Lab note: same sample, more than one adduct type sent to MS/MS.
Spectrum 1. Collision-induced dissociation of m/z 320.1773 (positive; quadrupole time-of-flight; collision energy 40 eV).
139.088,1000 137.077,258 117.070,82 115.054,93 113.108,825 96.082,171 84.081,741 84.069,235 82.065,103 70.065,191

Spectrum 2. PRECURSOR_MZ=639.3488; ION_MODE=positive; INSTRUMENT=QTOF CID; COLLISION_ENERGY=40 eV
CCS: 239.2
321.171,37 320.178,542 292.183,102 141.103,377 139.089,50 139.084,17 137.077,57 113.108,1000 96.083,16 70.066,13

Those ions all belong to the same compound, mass 319.1700 from 320.1773 as [M+H]+, 319.1708 from 639.3488 as [2M+H]+.
{"formula": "C17H22FN3O2", "fragments": "from the [2M+H]+ precursor, 141.103 C7H13N2O+; 137.077 C9H10F+; 113.108 C6H13N2+", "smiles": "Cc1cc(F)ccc1CCNC(=O)N1CCN(C2CC2)C(=O)C1"}
